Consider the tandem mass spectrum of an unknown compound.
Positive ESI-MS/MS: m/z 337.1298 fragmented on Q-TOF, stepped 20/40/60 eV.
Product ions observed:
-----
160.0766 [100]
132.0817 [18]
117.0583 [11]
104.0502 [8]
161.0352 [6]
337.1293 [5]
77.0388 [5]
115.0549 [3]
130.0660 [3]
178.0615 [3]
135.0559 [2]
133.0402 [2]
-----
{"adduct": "[M+H]+", "formula": "C18H16N4O3", "smiles": "O=C(NC1CC(=O)N(c2ccccc2)C1)c1ccc2[nH]c(=O)[nH]c2c1"}
